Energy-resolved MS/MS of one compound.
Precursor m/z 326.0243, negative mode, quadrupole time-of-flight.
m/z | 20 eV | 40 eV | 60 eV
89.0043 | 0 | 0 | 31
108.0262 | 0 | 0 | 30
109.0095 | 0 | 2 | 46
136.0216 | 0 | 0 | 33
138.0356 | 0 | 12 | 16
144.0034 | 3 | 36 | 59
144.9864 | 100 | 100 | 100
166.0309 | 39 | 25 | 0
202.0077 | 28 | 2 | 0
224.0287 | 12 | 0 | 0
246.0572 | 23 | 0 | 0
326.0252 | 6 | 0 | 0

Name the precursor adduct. [M-H]-. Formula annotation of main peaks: 246.0572 C13H9FNO3-, 202.0077 C8H6ClFNO2-, 166.0309 C8H5FNO2-, 144.9864 C6H3ClFO-, 138.0356 C7H5FNO-, 136.0216 C7H3FNO-, 109.0095 C6H2FO-. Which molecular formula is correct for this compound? C14H11ClFNO5. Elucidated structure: O=C(COc1ccc(F)cc1Cl)NCc1ccc(C(=O)O)o1.
